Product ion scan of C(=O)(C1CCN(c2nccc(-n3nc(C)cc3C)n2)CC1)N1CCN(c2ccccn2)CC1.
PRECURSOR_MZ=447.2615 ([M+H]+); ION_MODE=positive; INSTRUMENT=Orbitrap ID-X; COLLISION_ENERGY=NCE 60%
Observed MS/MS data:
large (above 30% of base peak): 202.1086 [C10H12N5+], 256.1554 [C14H18N5+]
medium (5-30%): 109.0758 [C6H9N2+], 121.0759 [C7H9N2+], 228.1242 [C12H14N5+], 240.1242 [C13H14N5+], 284.1506 [C15H18N5O+]
small (below 5%): 160.0867 [C9H10N3+], 164.1181 [C9H14N3+], 190.1083 [C9H12N5+], 254.1400 [C14H16N5+], 266.1394 [C15H16N5+]
